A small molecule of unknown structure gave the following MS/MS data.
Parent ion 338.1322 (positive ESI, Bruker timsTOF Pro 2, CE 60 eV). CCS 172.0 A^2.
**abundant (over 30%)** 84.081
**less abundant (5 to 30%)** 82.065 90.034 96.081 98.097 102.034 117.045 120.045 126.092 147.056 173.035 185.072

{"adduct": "[M+H]+", "formula": "C16H17F2N3O3", "smiles": "CN1CCCCC(c2nc(-c3ccccc3OC(F)F)no2)C1=O"}
